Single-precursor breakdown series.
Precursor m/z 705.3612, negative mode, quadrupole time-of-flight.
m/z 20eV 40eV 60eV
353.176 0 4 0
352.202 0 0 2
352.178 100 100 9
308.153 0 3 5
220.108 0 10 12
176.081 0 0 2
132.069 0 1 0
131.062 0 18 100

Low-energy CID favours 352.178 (C19H22N5O2-), whereas high-energy CID favours 131.062 (C8H7N2-).
Q: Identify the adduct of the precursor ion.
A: [2M-H]-
Q: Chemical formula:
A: C19H23N5O2
Q: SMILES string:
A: Cc1nc2ccccc2n1CCNC(=O)c1n[nH]c2c1CC(C)OC2C
